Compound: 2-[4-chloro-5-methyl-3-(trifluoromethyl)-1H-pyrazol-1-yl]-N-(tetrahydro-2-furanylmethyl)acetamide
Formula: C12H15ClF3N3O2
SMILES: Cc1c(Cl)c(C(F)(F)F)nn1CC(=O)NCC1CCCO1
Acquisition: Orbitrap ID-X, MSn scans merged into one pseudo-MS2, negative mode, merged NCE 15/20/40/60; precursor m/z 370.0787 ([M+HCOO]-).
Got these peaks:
[44.9976, 29]; [68.9954, 9]; [182.9934, 12]; [197.0089, 100]; [324.0713, 45]
